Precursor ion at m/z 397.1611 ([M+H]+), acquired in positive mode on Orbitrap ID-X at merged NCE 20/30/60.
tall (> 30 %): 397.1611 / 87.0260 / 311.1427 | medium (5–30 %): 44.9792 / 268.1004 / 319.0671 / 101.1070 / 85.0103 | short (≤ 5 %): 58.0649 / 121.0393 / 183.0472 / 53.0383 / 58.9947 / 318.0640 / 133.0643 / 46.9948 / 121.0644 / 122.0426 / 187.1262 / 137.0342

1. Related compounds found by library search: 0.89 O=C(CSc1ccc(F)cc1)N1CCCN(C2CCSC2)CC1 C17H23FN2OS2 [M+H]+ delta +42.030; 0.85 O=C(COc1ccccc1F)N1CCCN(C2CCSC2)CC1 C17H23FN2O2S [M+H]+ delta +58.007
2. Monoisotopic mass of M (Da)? 396.1541
3. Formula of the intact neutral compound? C19H28N2O3S2
4. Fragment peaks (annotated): 311.1427 C15H23N2O3S+, 268.1004 C13H18NO3S+, 183.0472 C9H11O2S+, 101.1070 C5H13N2+, 87.0260 C4H7S+, 85.0103 C4H5S+, 58.0649 C3H8N+, 44.9792 CHS+
5. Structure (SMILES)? CS(=O)(=O)c1ccc(CCC(=O)N2CCCN(C3CCSC3)CC2)cc1
6. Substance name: 3-(4-methanesulfonylphenyl)-1-[4-(thiolan-3-yl)-1,4-diazepan-1-yl]propan-1-one
